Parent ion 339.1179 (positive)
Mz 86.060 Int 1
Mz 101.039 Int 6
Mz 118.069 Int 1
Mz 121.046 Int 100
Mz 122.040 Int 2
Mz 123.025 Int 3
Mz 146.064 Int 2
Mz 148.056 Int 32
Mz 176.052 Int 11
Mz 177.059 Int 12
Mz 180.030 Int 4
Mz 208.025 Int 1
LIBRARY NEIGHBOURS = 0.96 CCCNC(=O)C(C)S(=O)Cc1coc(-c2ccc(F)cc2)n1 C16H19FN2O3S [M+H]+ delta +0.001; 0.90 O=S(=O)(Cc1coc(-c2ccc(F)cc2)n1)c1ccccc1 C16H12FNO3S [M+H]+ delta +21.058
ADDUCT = [M+H]+
CANDIDATE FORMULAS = C13H20F2N2O4S (-1.7 ppm), C16H19FN2O3S (+1.7 ppm), C15H21ClF2O4 (+2.9 ppm), C10H21F3N2O5S (-5.0 ppm); 81 CHNOPSFCl formulas within 10 ppm
FORMULA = C16H19FN2O3S
FRAGMENTS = 176.052 C10H7FNO+; 148.056 C9H7FN+
SMILES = CCCNC(=O)C(C)S(=O)Cc1coc(-c2cccc(F)c2)n1
INSTRUMENT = Bruker timsTOF Pro 2
COLLISION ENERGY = 40 eV
CCS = 177.0
